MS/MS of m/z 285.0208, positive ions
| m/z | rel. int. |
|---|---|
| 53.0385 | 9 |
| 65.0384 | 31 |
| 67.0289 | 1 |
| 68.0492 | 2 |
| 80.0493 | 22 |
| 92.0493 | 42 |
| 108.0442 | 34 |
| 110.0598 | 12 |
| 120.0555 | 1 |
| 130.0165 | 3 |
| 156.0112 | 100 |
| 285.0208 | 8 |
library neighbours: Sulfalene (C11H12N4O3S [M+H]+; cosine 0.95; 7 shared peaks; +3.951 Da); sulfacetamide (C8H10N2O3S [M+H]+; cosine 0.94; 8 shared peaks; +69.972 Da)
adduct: [M+H]+
neutral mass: 284.0135
candidate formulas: C10H9ClN4O2S (+0.2 ppm), C12H6F2O6 (+1.0 ppm), C8H5FN6O3S (+2.6 ppm); 27 CHNOPSFCl formulas within 5 ppm
formula: C10H9ClN4O2S
fragments: 156.0112 C6H6NO2S+, 130.0165 C4H5ClN3+, 92.0493 C6H6N+
class: Benzenoids > Benzene and substituted derivatives > Benzenesulfonamides
smiles: Nc1ccc(S(=O)(=O)Nc2ccc(Cl)nn2)cc1
name: Sulfachloropyridazine
instrument: Orbitrap ID-X, MSn scans merged into one pseudo-MS2
collision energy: NCE 20/30/40/60 merged
